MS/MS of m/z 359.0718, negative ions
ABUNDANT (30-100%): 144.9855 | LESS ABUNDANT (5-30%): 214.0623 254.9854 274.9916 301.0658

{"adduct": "[M-H]-", "formula": "C17H14ClFN4O2", "fragments": "214.0623 C11H8N3O2-", "smiles": "O=C(COc1ccc(F)cc1Cl)NCc1ccc(-n2ccnc2)nc1", "instrument": "Orbitrap ID-X", "collision_energy": "20% (normalized)"}
